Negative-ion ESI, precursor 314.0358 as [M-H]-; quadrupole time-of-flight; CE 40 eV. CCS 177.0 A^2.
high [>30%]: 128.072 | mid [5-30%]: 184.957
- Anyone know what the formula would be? C14H15Cl2NO3
- The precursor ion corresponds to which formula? C14H14Cl2NO3-
- Assign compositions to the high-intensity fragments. 184.957 C8H3Cl2O-; 128.072 C6H10NO2-
- Give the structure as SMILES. O=C(Cc1ccc(Cl)c(Cl)c1)NC1(C(=O)O)CCCC1
- What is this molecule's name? 1-[2-(3,4-dichlorophenyl)acetamido]cyclopentane-1-carboxylic acid
